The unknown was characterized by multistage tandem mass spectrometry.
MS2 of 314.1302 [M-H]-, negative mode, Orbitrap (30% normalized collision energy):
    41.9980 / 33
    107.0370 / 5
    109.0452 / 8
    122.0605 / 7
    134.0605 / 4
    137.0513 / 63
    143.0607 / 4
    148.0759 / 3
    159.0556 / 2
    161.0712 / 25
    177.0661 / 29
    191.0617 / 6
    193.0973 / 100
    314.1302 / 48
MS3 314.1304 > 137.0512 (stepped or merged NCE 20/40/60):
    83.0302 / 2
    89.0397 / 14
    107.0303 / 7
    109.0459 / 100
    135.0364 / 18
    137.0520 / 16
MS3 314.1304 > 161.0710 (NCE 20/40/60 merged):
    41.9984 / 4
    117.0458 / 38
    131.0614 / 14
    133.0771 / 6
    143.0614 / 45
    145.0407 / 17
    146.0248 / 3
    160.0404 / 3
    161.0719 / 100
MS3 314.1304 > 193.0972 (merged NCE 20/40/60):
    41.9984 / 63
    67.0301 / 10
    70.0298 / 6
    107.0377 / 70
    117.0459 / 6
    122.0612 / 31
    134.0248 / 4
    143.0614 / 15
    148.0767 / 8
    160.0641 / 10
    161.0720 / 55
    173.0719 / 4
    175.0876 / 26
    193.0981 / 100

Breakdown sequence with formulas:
C17H17FN3O2- -(C10H11NO2)-> C7H6FN2-
C17H17FN3O2- -(C8H8FNO)-> C9H9N2O-
C17H17FN3O2- -(C7H4FN)-> C10H13N2O2-
Candidate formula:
C17H18FN3O2
Give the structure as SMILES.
c1cc(C=NNC(=O)C(C)Nc2ccccc2OC)ccc1F
